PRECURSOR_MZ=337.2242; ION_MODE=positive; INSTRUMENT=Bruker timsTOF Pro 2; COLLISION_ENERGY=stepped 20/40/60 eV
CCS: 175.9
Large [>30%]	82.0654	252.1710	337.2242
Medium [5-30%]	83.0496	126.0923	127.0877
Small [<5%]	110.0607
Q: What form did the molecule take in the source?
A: [M+H]+
Q: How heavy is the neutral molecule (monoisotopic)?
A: 336.2161
Q: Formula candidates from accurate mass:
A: C17H28N4O3 (+2.3 ppm), C15H33N2O4P (-2.6 ppm), C12H29ClN8O (+4.9 ppm); 18 CHNOPSFCl formulas within 10 ppm
Q: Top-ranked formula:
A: C17H28N4O3
Q: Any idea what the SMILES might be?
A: o1nc(C2CCOCC2)nc1CC1CCN(C(=O)C(N)CC)CC1
Q: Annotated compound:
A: (2S)-2-amino-1-(4-{[3-(oxan-4-yl)-1,2,4-oxadiazol-5-yl]methyl}piperidin-1-yl)butan-1-one
